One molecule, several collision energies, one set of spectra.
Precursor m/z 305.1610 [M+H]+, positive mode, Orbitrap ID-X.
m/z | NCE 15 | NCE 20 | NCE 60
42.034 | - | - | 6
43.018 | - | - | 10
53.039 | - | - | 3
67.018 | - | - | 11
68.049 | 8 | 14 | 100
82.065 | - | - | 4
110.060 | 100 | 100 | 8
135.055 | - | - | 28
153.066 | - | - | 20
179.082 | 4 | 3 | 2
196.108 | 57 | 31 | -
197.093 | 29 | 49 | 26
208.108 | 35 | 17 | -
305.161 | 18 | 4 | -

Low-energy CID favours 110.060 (C6H8NO+), whereas high-energy CID favours 68.049 (C4H6N+).
1. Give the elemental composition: C15H20N4O3
2. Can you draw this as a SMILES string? C1(C)OC(C)Cc2c(C(=O)NCc3c(C)noc3C)n[nH]c21
